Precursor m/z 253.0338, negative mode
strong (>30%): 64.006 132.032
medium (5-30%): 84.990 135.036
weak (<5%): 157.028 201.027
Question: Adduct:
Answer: [M-H]-
Question: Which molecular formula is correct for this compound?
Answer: C10H5F3N4O
Question: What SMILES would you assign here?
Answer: N#CC(C#N)=NNc1ccc(OC(F)(F)F)cc1
Question: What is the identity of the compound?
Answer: FCCP
Question: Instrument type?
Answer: Orbitrap ID-X
Question: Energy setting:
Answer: NCE 60
